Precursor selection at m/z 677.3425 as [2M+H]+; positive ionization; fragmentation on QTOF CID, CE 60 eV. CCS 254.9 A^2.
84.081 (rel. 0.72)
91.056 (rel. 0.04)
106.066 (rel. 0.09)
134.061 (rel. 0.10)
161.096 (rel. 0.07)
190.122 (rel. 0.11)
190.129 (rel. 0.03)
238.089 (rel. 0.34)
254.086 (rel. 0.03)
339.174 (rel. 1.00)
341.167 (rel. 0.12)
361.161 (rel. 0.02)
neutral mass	338.1664
formula	C17H26N2O3S
smiles	CC(C)CC(=O)NCc1cccc(S(=O)(=O)N2CCCCC2)c1
